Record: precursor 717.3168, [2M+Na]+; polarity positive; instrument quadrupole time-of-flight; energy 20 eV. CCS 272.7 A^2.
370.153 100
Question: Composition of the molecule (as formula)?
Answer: C21H21N3O2
Question: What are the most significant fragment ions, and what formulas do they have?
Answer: 370.153 C21H21N3NaO2+
